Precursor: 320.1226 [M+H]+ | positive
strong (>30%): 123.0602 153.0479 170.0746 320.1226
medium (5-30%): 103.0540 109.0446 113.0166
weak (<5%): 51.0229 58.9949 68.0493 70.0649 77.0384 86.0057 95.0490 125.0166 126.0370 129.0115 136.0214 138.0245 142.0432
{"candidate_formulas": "C16H18FN3OS (-0.4 ppm), C14H20F2NO3P (+1.4 ppm), C10H18ClN7O3 (-2.0 ppm), C9H22ClN3O7 (+2.2 ppm), C15H17N3O5 (-4.7 ppm); 23 CHNOPSFCl formulas within 5 ppm", "formula": "C16H18FN3OS", "fragments": "170.0746 C7H12N3S+; 153.0479 C7H9N2S+; 123.0602 C8H8F+; 109.0446 C7H6F+; 103.0540 C8H7+", "diagnostic_ions": "109.0446 = fluorobenzyl, 70.0649 = pyrrolinium (proline/pyrrolidine immonium)", "groups": "amide, benzene ring, pyrrolidine, thiazole, aryl fluoride", "smiles": "O=C(CCc1ccccc1F)NC1CCN(c2nccs2)C1", "instrument": "Orbitrap ID-X, MSn scans merged into one pseudo-MS2", "collision_energy": "NCE 20/40/45/60 merged"}
